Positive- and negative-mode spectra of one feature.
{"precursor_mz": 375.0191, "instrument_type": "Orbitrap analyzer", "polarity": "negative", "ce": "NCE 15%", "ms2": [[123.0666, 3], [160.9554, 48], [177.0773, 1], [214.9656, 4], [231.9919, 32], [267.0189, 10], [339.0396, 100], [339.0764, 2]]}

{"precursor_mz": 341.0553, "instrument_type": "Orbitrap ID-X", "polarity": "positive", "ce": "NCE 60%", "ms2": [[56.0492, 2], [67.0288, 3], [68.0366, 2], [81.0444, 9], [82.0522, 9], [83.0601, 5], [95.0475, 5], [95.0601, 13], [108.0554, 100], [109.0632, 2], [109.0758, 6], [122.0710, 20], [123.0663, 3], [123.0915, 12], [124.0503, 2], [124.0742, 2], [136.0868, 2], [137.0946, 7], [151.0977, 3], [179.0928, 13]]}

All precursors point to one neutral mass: 340.0497 from 375.0191 as [M+Cl]-, 340.0480 from 341.0553 as [M+H]+.
1. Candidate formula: C14H14Cl2N4O2
2. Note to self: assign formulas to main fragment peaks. from the [M+H]+ precursor, 179.0928 C8H11N4O+; 108.0554 C5H6N3+; 83.0601 C4H7N2+; 82.0522 C4H6N2+; 81.0444 C4H5N2+
3. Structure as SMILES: CC(Oc1cc(Cl)ccc1Cl)C(=O)NN=Cc1ccnn1C
4. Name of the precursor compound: 2-(2,5-dichlorophenoxy)-N'-[(E)-(1-methyl-1H-pyrazol-5-yl)methylidene]propanehydrazide
